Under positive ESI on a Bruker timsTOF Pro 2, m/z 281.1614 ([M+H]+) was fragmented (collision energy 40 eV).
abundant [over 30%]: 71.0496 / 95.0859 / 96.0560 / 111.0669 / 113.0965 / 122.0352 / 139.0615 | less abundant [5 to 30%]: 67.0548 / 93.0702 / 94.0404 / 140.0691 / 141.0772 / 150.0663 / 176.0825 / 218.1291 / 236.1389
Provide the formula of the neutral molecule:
C13H20N4O3
Which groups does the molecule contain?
amide, pyrazole
Proposed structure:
CCC1OCCCC1C(=O)Nc1cnn(CC(N)=O)c1
